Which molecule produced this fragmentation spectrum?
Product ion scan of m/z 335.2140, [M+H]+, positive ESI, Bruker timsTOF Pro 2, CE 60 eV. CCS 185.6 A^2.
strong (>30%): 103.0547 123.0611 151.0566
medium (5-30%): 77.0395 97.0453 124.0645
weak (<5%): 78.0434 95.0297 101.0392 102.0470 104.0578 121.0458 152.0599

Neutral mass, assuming [M+H]+: 335.2140 - 1.0073 = 334.2067 Da.
Accurate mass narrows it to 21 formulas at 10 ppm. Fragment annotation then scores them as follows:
C16H28F2N2O3 -0.2 ppm, 83%
C12H27FN8S +1.1 ppm, 79%
C19H27FN2O2 +3.2 ppm, 100%
C24H27F -8.8 ppm, 73%
Preferred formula C19H27FN2O2 -- +3.2 ppm, RDBE 7, strongest fragment support.
Fragment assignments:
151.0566 C9H8FO+, loss of C10H20N2O
123.0611 C8H8F+, loss of C11H20N2O2
103.0547 C8H7+, loss of C11H21FN2O2
Interpreted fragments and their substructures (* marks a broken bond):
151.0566 *C(=O)c1cc(C)c(F)c(C)c1
123.0611 *c1cc(C)c(F)c(C)c1
103.0547 *c1cc(C)c(*)c(C)c1
Matched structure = 2-[1-(4-fluoro-3,5-dimethylbenzoyl)piperidin-4-yl]oxan-4-amine, C19H27FN2O2, Cc1cc(C(=O)N2CCC(C3CC(N)CCO3)CC2)cc(C)c1F
